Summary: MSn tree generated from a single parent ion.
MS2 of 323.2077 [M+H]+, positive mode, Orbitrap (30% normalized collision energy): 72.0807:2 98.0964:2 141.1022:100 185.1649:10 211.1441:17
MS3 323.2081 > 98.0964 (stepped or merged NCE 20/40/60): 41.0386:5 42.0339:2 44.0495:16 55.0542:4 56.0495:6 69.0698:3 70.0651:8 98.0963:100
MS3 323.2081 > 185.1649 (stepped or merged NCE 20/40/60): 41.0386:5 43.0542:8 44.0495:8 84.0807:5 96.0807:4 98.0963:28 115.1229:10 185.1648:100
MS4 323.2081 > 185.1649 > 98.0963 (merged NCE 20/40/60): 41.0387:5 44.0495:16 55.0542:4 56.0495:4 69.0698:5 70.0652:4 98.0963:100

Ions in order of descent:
C16H27N4O3+ -(C10H15N3O3)-> C6H12N+
C16H27N4O3+ -(C6H6N2O2)-> C10H21N2O+ -(C4H9NO)-> C6H12N+
{"formula": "C16H26N4O3", "smiles": "Cc1noc(C)c1NC(=O)N1CCCC(CNC(=O)C(C)C)C1"}
